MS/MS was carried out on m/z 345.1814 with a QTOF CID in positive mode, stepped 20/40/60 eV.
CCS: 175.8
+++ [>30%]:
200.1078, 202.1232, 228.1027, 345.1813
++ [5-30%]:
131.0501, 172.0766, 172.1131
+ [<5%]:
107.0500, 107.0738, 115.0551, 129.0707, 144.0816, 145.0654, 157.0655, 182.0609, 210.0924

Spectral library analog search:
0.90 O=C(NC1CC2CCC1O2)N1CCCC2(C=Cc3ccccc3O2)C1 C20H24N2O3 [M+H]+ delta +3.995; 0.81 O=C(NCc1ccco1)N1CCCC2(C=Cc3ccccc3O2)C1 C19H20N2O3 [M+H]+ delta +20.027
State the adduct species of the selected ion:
[M+H]+
Top-ranked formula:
C19H24N2O4
Formula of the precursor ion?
C19H25N2O4+
Substructures:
methoxy; urea; benzene ring; piperidine
Please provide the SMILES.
COC1COCC1NC(=O)N1CCCC2(C=Cc3ccccc3O2)C1
